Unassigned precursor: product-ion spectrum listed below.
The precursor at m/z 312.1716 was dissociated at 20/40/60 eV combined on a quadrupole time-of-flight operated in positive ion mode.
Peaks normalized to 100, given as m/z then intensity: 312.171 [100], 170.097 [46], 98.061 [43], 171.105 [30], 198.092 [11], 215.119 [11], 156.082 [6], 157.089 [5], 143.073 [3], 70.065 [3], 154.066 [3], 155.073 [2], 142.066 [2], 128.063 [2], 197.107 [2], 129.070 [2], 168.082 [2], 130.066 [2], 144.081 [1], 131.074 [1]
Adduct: [M+H]+
Precursor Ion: C18H22N3O2+
Formula: C18H21N3O2
Smiles: Cc1nc2ccccc2c(C)c1CC(=O)NC1CC(=O)N(C)C1
